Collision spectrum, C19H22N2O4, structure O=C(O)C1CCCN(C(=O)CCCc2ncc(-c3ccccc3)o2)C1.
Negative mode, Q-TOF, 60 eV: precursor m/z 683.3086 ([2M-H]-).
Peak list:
126.0926 27 C7H12NO-
128.0718 100 C6H10NO2-
297.1604 13 C18H21N2O2-
341.1502 38 C19H21N2O4-
Collision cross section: 253.4
